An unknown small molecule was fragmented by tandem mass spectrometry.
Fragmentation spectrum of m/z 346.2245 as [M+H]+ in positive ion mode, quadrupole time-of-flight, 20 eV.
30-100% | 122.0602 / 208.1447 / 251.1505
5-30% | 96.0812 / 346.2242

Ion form [M+H]+; neutral M computed as 346.2245 - 1.0073 = 345.2172.
Of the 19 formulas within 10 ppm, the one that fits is C18H27N5O2 (+2.2 ppm, RDBE 8).
Working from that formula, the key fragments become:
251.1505 C12H19N4O2+, loss of C6H9N
208.1447 C11H18N3O+, loss of C7H10N2O
122.0602 C7H8NO+, loss of C11H20N4O
96.0812 C6H10N+, loss of C12H18N4O2
Fragment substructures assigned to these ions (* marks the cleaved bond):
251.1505 *C(=O)NC1CCCCC1Cc1nn(C)c(=O)n1C
208.1447 *C1CCCCC1Cc1nn(C)c(=O)n1C
122.0602 *C(=O)c1ccc(C)n1C
96.0812 *c1ccc(C)n1C
Best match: Cc1ccc(C(=O)NC2CCCCC2Cc2nn(C)c(=O)n2C)n1C [C18H27N5O2]
